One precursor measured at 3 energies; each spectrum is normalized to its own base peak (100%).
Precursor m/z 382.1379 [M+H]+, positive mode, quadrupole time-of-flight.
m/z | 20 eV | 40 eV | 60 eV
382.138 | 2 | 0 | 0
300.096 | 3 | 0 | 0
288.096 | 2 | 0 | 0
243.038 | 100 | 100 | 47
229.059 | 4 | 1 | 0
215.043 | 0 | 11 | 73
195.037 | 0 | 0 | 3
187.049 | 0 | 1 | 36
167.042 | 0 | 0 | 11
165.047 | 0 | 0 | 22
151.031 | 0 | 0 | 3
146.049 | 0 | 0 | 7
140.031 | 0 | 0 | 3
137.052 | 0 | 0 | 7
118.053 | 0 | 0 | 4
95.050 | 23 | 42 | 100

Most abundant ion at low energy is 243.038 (C10H6F3N2O2+); at high energy it is 95.050 (C6H7O+).
Q: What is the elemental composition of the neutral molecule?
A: C18H18F3N3O3
Q: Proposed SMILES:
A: [nH]1c(=O)n(CC(F)(F)F)c2ccc(C(=O)N(CC)Cc3occc3C)cc12
